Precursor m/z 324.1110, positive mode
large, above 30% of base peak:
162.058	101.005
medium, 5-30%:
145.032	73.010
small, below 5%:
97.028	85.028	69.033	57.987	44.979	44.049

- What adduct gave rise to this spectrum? [M+H]+
- Computed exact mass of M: 323.1039
- Which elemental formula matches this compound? C12H21NO7S
- Double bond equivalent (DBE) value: 3
- Give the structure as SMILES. CSC=CC(=O)NCCOC1OC(CO)C(O)C(O)C1O
- Compound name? Entadamide-a-beta-d-glucopyranoside
- Usual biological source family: Fabaceae
- Instrument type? Orbitrap ID-X
- CE: merged NCE 15/20/60
